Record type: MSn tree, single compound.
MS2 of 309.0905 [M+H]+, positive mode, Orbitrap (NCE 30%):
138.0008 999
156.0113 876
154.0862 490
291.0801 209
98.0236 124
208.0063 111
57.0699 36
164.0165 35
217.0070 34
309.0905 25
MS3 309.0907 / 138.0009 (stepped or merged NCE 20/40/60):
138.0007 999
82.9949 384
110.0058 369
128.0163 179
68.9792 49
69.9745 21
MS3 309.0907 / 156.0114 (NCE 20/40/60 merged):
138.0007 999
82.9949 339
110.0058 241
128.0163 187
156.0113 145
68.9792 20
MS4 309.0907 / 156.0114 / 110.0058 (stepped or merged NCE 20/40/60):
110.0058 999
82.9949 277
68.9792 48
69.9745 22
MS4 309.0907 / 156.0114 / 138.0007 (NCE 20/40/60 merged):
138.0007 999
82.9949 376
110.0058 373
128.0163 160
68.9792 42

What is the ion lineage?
C14H17N2O4S+, minus C8H13NO3 gives C6H4NOS+
C14H17N2O4S+, minus C8H11NO2 gives C6H6NO2S+, minus CH2O2 gives C5H4NS+
C14H17N2O4S+, minus C8H11NO2 gives C6H6NO2S+, minus H2O gives C6H4NOS+
- Give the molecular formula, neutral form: C14H16N2O4S
- Give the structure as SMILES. CCCCN1C(=O)CC(Sc2ncccc2C(=O)O)C1=O
